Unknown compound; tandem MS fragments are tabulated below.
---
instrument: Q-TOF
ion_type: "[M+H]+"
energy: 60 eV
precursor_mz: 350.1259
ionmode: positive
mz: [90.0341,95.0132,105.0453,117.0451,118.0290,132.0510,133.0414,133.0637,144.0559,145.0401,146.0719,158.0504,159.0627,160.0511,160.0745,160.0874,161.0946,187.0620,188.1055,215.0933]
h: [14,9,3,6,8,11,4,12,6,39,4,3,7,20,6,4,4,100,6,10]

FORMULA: C18H15N5O3
SMILES: CCn1cnnc1-c1cccc(NC(=O)c2cc(-c3ccco3)on2)c1
NAME: N-[3-(4-ethyl-4H-1,2,4-triazol-3-yl)phenyl]-5-(furan-2-yl)-1,2-oxazole-3-carboxamide
